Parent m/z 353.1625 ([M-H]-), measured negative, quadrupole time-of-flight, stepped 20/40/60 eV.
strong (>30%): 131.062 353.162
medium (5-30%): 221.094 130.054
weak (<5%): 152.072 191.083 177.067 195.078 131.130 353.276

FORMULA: C19H22N4O3
SMILES: COC(=O)c1c(C)[nH]c(C(=O)NCCn2c(C)nc3ccccc32)c1C
